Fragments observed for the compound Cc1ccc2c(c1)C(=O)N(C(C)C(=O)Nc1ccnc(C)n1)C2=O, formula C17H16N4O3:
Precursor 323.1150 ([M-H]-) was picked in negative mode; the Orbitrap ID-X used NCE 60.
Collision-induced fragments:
41.999	9
108.057	10
160.041	100
173.049	6
